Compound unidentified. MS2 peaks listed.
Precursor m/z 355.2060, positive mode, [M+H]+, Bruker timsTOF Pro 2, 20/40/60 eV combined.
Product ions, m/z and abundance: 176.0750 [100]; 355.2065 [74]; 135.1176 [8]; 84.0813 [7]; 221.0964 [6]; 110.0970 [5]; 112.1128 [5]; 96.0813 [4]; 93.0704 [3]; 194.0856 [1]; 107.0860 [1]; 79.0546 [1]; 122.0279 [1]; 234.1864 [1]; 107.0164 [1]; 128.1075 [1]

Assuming [M+H]+, what neutral mass results? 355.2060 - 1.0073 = 354.1987 Da.
42 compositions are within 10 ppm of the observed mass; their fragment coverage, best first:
C13H25F3N6O2 -1.1 ppm, 100%
C16H24F2N6O +2.1 ppm, 100%
C18H30N2O3S +2.9 ppm, 100%
C13H28F2N6OS -7.4 ppm, 100%
C19H23FN6 +5.4 ppm, 99%
Equally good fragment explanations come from C18H30N2O3S and C13H25F3N6O2. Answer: C18H30N2O3S, with +2.9 ppm error and RDBE 5.
Top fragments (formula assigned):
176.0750 C7H14NO2S+, loss of C11H17NO
135.1176 C10H15+, loss of C8H16N2O3S
112.1128 C7H14N+, loss of C11H17NO3S
110.0970 C7H12N+, loss of C11H19NO3S
96.0813 C6H10N+, loss of C12H21NO3S
84.0813 C5H10N+, loss of C13H21NO3S
Fragmentation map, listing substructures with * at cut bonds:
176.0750 *C(C(C)C)N1CCCS1(=O)=O
135.1176 *C1CC2CC1C1CCCC21
The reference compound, CC(C)C(C(=O)NC1CC2CC1C1CCCC21)N1CCCS1(=O)=O, has the formula C18H30N2O3S.
